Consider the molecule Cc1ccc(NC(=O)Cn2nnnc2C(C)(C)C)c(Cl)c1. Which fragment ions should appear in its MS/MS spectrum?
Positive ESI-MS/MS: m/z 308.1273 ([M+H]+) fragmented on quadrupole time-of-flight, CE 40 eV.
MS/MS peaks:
-----
182.0366: 4 C9H9ClNO+
154.0422: 100 C8H9ClN+
147.0682: 61
146.0601: 3 C9H8NO+
140.0263: 5 C7H7ClN+
139.0311: 3
127.0982: 3 C5H11N4+
127.0309: 3 C7H8Cl+
119.0731: 24 C8H9N+
118.0654: 12 C8H8N+
91.0544: 13 C7H7+
-----
